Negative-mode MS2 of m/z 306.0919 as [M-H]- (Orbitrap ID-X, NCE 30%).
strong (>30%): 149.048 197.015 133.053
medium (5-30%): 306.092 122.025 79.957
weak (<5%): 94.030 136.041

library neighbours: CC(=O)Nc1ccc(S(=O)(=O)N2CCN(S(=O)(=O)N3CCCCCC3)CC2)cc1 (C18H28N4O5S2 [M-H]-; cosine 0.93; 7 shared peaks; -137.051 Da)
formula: C14H17N3O3S
smiles: O=C(C)Nc1ccc(S(=O)(=O)n2cc(C)nc2CC)cc1
